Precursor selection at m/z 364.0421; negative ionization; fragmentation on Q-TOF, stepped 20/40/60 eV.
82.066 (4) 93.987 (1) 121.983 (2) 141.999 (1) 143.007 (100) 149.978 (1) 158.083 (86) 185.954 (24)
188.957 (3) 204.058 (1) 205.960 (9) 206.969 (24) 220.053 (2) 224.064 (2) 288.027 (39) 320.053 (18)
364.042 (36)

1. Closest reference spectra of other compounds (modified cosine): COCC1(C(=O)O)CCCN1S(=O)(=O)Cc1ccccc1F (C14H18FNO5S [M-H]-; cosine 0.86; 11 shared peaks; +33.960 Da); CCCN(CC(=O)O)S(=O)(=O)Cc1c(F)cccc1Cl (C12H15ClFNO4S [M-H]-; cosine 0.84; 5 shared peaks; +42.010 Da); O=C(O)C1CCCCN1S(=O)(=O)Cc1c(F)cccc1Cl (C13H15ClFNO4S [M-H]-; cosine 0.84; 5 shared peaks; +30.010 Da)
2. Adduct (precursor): [M-H]-
3. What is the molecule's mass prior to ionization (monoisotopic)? 365.0500
4. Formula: C14H17ClFNO5S
5. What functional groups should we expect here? carboxylic acid; methoxy; sulfonamide; benzene ring; pyrrolidine; aryl fluoride; aryl chloride
6. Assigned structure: COCC1(C(=O)O)CCCN1S(=O)(=O)Cc1c(F)cccc1Cl
